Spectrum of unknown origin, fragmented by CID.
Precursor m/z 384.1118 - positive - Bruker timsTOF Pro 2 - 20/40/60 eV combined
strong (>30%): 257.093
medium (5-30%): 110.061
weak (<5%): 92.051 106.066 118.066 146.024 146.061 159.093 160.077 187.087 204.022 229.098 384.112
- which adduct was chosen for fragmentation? [M+H]+
- Proposed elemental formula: C20H18ClN3O3
- 2D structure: Cc1noc(C)c1CC(=O)Nc1cccc(C(=O)Nc2cccc(Cl)c2)c1
